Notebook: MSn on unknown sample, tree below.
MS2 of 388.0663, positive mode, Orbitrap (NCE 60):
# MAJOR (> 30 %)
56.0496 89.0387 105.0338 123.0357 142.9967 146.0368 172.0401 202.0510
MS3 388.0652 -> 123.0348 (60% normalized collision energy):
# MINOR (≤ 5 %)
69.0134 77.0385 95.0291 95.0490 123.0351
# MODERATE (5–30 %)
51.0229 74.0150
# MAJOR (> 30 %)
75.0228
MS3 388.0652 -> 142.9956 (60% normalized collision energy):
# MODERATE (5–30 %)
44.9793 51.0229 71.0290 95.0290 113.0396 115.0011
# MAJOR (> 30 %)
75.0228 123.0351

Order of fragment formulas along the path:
C19H15FNO5S+ -(C13H11NO4)-> C6H4FOS+
Adduct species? [M+H]+
Suggest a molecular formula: C19H14FNO5S
Tentative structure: O=C(c1cc(=O)c2ccccc2o1)N1CC(S(=O)(=O)c2ccc(F)cc2)C1
